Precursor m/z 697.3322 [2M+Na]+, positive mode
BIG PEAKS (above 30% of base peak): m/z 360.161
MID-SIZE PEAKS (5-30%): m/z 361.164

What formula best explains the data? C18H27NO3S
Which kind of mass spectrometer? Bruker timsTOF Pro 2
Which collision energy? 20 eV
Collision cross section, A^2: 258.4
